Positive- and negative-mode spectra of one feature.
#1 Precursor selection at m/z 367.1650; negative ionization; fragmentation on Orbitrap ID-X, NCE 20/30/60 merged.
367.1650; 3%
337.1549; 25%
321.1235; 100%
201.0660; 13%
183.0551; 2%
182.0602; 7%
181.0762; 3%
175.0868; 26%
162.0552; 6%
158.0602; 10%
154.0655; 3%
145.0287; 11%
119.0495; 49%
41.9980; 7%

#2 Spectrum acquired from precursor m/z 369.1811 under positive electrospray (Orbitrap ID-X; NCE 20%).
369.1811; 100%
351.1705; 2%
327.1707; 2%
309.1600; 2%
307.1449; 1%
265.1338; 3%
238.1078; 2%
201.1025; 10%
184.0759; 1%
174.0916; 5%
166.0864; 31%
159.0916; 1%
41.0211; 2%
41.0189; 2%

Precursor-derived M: 368.1723 from 367.1650 as [M-H]-; 368.1738 from 369.1811 as [M+H]+.
Provide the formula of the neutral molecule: C21H24N2O4
Which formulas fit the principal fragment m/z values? from the [M+H]+ precursor, 265.1338 C17H17N2O+, 201.1025 C12H13N2O+, 174.0916 C11H12NO+, 166.0864 C9H12NO2+
Class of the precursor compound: Macroline alkaloids
NP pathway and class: Alkaloids > Tryptophan alkaloids
Structure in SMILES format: CC=C1CN2C3Cc4c([nH]c5ccccc45)C2(O)CC1C3(CO)C(=O)OC
Which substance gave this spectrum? 19Z-16-epi-Voacarpine
